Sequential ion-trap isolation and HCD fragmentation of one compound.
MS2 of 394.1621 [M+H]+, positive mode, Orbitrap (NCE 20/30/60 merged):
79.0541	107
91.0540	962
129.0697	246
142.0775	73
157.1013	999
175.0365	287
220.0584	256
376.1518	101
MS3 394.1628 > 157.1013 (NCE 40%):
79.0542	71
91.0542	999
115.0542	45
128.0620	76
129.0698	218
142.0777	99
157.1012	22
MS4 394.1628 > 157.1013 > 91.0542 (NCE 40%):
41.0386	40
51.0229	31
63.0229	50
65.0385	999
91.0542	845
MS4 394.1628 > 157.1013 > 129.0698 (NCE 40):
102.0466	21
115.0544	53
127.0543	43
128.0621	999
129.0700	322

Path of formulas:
C21H23F3NO3+ -(C9H10F3NO3)-> C12H13+ -(C5H6)-> C7H7+
C21H23F3NO3+ -(C9H10F3NO3)-> C12H13+ -(C2H4)-> C10H9+
Formula	C21H22F3NO3
Smiles	O=C(Cc1ccc(OC(F)(F)F)cc1)NC1CCC(O)(c2ccccc2)CC1
